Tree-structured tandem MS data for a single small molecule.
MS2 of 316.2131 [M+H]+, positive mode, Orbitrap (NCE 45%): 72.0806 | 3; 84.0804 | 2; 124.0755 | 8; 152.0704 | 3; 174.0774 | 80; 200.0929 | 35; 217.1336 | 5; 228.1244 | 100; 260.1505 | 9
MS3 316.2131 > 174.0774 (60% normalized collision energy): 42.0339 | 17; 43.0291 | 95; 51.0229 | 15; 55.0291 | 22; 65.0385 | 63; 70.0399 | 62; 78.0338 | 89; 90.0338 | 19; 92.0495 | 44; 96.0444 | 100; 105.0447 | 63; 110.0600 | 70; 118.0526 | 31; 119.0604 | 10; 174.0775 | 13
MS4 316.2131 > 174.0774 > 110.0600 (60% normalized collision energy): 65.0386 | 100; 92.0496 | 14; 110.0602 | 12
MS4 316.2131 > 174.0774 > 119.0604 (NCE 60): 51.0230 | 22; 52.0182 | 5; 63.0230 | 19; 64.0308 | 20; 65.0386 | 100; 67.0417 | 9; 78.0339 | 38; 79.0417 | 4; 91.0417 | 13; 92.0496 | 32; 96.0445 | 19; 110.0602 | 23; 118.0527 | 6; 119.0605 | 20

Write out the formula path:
C17H26N5O+ -(C9H18O)-> C8H8N5+ -(CHN3)-> C7H7N2+
formula	C17H25N5O
smiles	c1(-c2ccccn2)nnc(N2CCC(OC)CC2)n1CC(C)C
